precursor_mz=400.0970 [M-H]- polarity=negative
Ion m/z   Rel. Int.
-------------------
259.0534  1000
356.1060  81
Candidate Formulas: C19H19N3O5S (-0.7 ppm), C17H13F2N7O3 (-1.3 ppm), C13H24ClF4NO4S (-2.0 ppm), C10H19ClF2N9O2P (-3.3 ppm); 90 CHNOPSFCl formulas within 5 ppm
Formula: C19H19N3O5S
Neutral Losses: CO2 (carbon dioxide) to 356.1060
Class: Organic acids and derivatives > Carboxylic acids and derivatives > Amino acids, peptides, and analogues
Smiles: Cc1onc(-c2ccccc2)c1C(=O)NC1C(=O)N2C1SC(C)(C)C2C(=O)O
Name: oxacillin
Instrument: Orbitrap ID-X
Collision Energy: NCE 15%
